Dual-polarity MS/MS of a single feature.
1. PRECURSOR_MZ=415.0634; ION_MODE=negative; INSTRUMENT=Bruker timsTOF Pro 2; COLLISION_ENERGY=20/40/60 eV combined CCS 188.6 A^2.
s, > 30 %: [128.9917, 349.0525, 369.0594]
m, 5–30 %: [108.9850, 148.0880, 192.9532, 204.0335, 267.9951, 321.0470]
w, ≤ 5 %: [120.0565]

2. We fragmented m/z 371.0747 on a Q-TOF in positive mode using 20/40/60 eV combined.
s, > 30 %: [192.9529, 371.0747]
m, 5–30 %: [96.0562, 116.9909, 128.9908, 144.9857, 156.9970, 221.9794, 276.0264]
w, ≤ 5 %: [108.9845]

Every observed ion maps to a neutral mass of 370.0652 from 415.0634 as [M+HCOO]-; 370.0674 from 371.0747 as [M+H]+.
Formula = C15H16ClFN4O2S
Fragments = from the [M+H]+ precursor, 276.0264 C11H12ClFNO2S+, 221.9794 C7H6ClFNO2S+, 192.9529 C6H3ClFO2S+, 128.9908 C6H3ClF+, 96.0562 C4H6N3+
Smiles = O=S(=O)(c1ccc(Cl)cc1F)N1CCC(Nc2cccnn2)CC1
